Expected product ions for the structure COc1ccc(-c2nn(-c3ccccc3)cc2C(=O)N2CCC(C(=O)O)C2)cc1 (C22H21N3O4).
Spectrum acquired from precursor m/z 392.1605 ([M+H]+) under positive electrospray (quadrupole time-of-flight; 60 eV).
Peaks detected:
146.061|100.0% 234.080|93.7% 104.050|50.9% 174.056|49.5%
277.098|47.8%[C17H13N2O2+] 206.083|39.8% 77.039|37.7%[C6H5+] 262.075|20.3%[C16H10N2O2+]
205.077|16.0%[C14H9N2+] 221.097|15.0% 207.079|8.6%
Collision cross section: 200.9
